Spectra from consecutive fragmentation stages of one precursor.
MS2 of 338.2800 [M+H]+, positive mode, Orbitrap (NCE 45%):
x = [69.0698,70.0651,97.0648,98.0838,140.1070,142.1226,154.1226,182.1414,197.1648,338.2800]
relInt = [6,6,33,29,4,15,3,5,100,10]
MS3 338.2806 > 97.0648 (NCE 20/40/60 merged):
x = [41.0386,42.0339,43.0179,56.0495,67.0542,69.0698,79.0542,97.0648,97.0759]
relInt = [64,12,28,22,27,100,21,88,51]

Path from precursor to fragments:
C19H36N3O2+ -(C13H27N3O)-> C6H9O+
formula	C19H35N3O2
smiles	CC1CCCC(NC(=O)CN2CCN(CCC3CCOC3)CC2)C1
